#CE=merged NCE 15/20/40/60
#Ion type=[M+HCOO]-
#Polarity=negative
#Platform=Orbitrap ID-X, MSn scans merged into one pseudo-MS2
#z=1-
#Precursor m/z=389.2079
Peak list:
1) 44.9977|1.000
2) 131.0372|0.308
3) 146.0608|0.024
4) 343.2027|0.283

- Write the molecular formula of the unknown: C20H28N2O3
- Which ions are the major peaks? 343.2027 C20H27N2O3-; 131.0372 C8H5NO-
- Structure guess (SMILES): OC(COc1ccc2cc[nH]c2c1)CN1CCC2(CCOCC2)CC1
